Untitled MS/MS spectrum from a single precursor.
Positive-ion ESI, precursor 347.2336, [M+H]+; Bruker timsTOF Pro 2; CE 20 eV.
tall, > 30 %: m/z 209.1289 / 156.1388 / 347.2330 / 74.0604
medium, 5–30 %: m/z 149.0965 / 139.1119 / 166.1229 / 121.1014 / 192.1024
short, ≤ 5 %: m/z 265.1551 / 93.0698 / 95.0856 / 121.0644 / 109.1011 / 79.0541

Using [M+H]+, the arithmetic 347.2336 - 1.0073 gives 346.2263 Da for M.
Entry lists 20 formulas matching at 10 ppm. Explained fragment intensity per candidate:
C13H30N8OS 0.0 ppm, 99%
C20H30N2O3 +2.0 ppm, 99%
C14H31N6O2P +4.9 ppm, 97%
C13H27FN8O2 +6.4 ppm, 95%
Rather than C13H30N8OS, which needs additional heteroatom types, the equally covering C20H30N2O3 is selected (+2.0 ppm, RDBE 7).
MS2 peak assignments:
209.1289 C11H17N2O2+, loss of C9H14O
166.1229 C10H16NO+, loss of C10H15NO2
156.1388 C9H18NO+, loss of C11H13NO2
149.0965 C10H13O+, loss of C10H18N2O2
139.1119 C9H15O+, loss of C11H16N2O2
121.1014 C9H13+, loss of C11H18N2O3
74.0604 C3H8NO+, loss of C17H23NO2
Interpreted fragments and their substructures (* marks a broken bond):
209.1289 *NC(=O)NC(C)Cc1cccc(OC)c1
166.1229 *NC(C)Cc1cccc(OC)c1
156.1388 *NC1CCOC2(CCCC2)C1
149.0965 *C(C)Cc1cccc(OC)c1
Solution: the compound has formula C20H30N2O3 and SMILES COc1cccc(CC(C)NC(=O)NC2CCOC3(CCCC3)C2)c1.
